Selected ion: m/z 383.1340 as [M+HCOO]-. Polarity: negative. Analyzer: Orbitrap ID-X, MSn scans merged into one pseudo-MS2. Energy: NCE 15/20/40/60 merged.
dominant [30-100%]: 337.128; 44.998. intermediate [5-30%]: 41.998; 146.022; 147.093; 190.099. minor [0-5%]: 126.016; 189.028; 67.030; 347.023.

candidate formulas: C18H21ClF2N2 (-1.0 ppm), C16H17F3N4O (+1.0 ppm), C10H19FN6O6 (+2.3 ppm); 29 CHNOPSFCl formulas within 5 ppm
formula: C16H17F3N4O
precursor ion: C17H18F3N4O3-
smiles: O=C(c1ncccc1C(F)(F)F)N1CCC(Cc2ncc[nH]2)CC1
